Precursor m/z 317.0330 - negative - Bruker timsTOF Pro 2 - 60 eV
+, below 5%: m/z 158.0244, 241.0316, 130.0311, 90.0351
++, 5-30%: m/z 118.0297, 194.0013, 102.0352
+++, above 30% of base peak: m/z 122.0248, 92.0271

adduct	[M-H]-
formula	C15H11ClN2O4
name	N-(5-chloro-2,3-dihydro-1-benzofuran-7-yl)-4-nitrobenzamide
smiles	O=C(Nc1cc(Cl)cc2c1OCC2)c1ccc([N+](=O)[O-])cc1
